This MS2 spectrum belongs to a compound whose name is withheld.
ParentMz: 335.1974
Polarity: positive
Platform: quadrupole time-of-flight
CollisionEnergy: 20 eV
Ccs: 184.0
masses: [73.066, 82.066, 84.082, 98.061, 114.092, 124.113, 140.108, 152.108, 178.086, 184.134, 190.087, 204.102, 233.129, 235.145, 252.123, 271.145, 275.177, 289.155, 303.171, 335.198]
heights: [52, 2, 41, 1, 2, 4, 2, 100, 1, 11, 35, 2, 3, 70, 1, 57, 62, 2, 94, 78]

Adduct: [M+H]+
Neutral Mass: 334.1893
Precursor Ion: C18H27N2O4+
Fragments: 303.171 C17H23N2O3+; 275.177 C16H23N2O2+; 271.145 C16H19N2O2+; 235.145 C13H19N2O2+; 190.087 C11H12NO2+; 152.108 C9H14NO+; 84.082 C5H10N+; 73.066 C4H9O+
Neutral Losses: CH4O (methanol) to 303.171
Diagnostic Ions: 84.082 = tetrahydropyridinium (piperidine type)
Formula: C18H26N2O4
Rdbe: 7
Groups: ester, amide, methoxy, aniline nitrogen, benzene ring, piperidine
Smiles: COC(=O)c1cccc(NC2CCN(C(=O)C(C)(C)OC)CC2)c1
